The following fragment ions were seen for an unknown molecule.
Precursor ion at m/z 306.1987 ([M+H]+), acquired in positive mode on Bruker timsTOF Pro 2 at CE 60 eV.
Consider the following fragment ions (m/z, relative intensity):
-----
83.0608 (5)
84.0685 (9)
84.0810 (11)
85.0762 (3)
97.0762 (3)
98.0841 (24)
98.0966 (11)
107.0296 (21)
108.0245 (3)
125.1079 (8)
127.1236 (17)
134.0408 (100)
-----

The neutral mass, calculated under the [M+H]+ assumption, is 306.1987 - 1.0073 = 305.1914 Da.
There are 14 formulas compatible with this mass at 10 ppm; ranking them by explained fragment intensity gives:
C17H24FN3O +3.5 ppm, 99%
C10H21F2N9 +8.6 ppm, 44%
C12H27N5O2S +9.4 ppm, 44%
Highest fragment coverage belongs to C17H24FN3O, which deviates by +3.5 ppm and has RDBE 7.
Observed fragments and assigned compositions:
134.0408 C8H5FN+, loss of C9H20N2O
127.1236 C7H15N2+, loss of C10H10FNO
125.1079 C7H13N2+, loss of C10H12FNO
107.0296 C7H4F+, loss of C10H21N3O
98.0966 C6H12N+, loss of C11H13FN2O
98.0841 C5H10N2+, loss of C12H15FNO
97.0762 C5H9N2+, loss of C12H16FNO
84.0810 C5H10N+, loss of C12H15FN2O
84.0685 C4H8N2+, loss of C13H17FNO
Suggested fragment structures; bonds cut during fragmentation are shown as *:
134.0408 *Cc1ccc(F)cc1C#N
107.0296 *Cc1ccc(F)cc1*
This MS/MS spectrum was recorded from Fc1ccc(CN2CCN(CC(C)O)C(CC)C2)c(C#N)c1, which has the formula C17H24FN3O.
